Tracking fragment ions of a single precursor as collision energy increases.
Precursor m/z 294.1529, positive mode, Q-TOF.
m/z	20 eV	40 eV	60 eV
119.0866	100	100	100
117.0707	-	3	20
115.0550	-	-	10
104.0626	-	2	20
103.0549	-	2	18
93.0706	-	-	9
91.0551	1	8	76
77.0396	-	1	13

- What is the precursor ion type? [M+H]+
- For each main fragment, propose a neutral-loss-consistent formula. 119.0866 C9H11+; 117.0707 C9H9+; 104.0626 C8H8+; 103.0549 C8H7+; 91.0551 C7H7+; 77.0396 C6H5+
- So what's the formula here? C16H23NO2S
- Structure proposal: C(c1cc(C)ccc1C)S(=O)CC(=O)NC1CCCC1
